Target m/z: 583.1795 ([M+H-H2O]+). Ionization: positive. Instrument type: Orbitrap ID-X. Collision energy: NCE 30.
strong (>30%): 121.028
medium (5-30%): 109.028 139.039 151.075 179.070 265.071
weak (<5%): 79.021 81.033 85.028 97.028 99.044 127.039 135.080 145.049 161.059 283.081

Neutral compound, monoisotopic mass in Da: 600.1843
Top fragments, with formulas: 265.071 C13H13O6+, 139.039 C7H7O3+, 121.028 C7H5O2+
From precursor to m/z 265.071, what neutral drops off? C17H18O6
State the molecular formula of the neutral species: C30H32O13
What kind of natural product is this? Terpenoids; Monoterpenoids; Pinane monoterpenoids
Notes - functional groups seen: ester; phenol; alcohol; glycoside; benzene ring
Name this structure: mudanpioside C
Q: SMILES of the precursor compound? CC12CC3(O)OC(O1)C1(COC(=O)c4ccccc4)C3CC21OC1OC(COC(=O)c2ccc(O)cc2)C(O)C(O)C1O
